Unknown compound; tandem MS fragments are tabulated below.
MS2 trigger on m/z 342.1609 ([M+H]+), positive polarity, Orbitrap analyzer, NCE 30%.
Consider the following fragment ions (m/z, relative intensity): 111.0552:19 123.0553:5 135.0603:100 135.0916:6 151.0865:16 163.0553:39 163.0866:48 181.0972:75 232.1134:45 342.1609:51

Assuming [M+H]+, subtracting the adduct gives 342.1609 - 1.0073 = 341.1536 Da for the neutral.
Accurate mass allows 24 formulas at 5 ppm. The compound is C19H20FN3O2 (-1.0 ppm, 11 rings plus double bonds).
What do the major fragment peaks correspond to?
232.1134 C14H15FNO+, loss of C5H6N2O
163.0866 C9H11N2O+, loss of C10H10FNO
163.0553 C10H8FO+, loss of C9H13N3O
151.0865 C8H11N2O+, loss of C11H10FNO
135.0916 C8H11N2+, loss of C11H10FNO2
135.0603 C9H8F+, loss of C10H13N3O2
111.0552 C5H7N2O+, loss of C14H14FNO
The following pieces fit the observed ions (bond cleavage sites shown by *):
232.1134 *CC1CN(C(=O)C2(c3ccc(F)cc3)CC2)C1
163.0866 *CC(C*)Cn1nc(C)ccc1=O
163.0553 *C(=O)C1(c2ccc(F)cc2)CC1
135.0603 *C1(c2ccc(F)cc2)CC1
Record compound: 2-({1-[1-(4-fluorophenyl)cyclopropanecarbonyl]azetidin-3-yl}methyl)-6-methyl-2,3-dihydropyridazin-3-one [C19H20FN3O2] Cc1ccc(=O)n(CC2CN(C(=O)C3(c4ccc(F)cc4)CC3)C2)n1
